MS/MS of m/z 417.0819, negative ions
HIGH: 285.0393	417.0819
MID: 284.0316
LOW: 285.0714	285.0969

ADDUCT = [M-H]-
NEUTRAL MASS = 418.0900
CANDIDATE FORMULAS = C20H18O10 (-2.0 ppm), C11H17F3N6O6S (+2.2 ppm), C10H19ClF4N4O7 (+3.2 ppm), C16H14N6O8 (+4.5 ppm); 138 CHNOPSFCl formulas within 5 ppm
FORMULA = C20H18O10
PRECURSOR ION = C20H17O10-
FRAGMENTS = 285.0393 C15H9O6-; 284.0316 C15H8O6-
NAME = Juglanin
SMILES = C1(O)C(Oc2c(-c3ccc(O)cc3)oc3cc(O)cc(O)c3c2=O)OC(CO)C1O
REPORTED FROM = Rosa gallica, Polygonum aviculare, Phlebodium decumanum, among others
INSTRUMENT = Orbitrap ID-X
COLLISION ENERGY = 20% (normalized)
